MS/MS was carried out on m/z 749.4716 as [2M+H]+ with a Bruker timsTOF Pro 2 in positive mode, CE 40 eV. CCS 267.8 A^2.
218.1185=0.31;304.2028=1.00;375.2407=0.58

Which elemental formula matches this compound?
C20H30N4O3
Please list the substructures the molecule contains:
amide, urea, benzene ring, piperazine
Please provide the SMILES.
CCNC(=O)N1CCN(C(=O)c2ccc(CNC(=O)C(C)(C)C)cc2)CC1
